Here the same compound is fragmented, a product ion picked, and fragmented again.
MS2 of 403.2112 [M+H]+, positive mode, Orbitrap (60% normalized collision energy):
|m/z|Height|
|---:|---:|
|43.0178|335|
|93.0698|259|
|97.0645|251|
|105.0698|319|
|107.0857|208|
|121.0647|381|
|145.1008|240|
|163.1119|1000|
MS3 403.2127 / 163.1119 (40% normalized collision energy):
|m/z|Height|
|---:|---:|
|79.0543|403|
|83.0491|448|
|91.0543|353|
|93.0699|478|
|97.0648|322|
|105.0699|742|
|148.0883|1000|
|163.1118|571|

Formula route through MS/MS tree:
C23H31O6+, minus C12H16O5 gives C11H15O+
formula: C23H30O6
smiles: OC1(C(=O)COC(C)=O)CCC2C3CCC4=CC(=O)CCC4(C)C3C(=O)CC21C
name: Cortisone acetate
